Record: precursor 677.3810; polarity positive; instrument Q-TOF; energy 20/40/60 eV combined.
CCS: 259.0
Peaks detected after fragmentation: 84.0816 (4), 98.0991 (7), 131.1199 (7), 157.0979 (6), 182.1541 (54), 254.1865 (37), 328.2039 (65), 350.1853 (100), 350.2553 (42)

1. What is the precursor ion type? [2M+Na]+
2. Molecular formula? C19H25N3O2
3. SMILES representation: OC1CCCCC1C1CCCN1Cc1nnc(-c2ccccc2)o1
